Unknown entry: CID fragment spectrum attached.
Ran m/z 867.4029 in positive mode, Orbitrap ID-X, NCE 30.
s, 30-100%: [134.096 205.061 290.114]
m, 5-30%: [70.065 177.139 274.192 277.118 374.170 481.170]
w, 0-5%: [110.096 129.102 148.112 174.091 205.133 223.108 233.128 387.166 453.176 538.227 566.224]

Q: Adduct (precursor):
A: [M+H]+
Q: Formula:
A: C45H54N8O10
Q: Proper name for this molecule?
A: Pristinamycin IA
Q: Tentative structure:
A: CCC1NC(=O)C(NC(=O)c2ncccc2O)C(C)OC(=O)C(c2ccccc2)NC(=O)C2CC(=O)CCN2C(=O)C(Cc2ccc(N(C)C)cc2)N(C)C(=O)C2CCCN2C1=O
Q: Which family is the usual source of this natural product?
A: Streptomycetaceae
